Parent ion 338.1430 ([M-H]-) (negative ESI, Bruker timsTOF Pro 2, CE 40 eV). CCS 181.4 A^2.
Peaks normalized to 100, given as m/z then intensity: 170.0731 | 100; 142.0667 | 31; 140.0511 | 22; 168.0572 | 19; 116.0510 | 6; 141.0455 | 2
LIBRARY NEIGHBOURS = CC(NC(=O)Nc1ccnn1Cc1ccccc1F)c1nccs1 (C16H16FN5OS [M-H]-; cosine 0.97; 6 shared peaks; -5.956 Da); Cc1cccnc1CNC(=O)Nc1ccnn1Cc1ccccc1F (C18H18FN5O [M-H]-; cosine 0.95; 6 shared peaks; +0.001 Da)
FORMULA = C18H18FN5O
PRECURSOR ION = C18H17FN5O-
FRAGMENTS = 168.0572 C10H6N3-, 142.0667 C10H8N-, 140.0511 C10H6N-
SMILES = CC(NC(=O)Nc1ccnn1Cc1ccccc1F)c1ccncc1
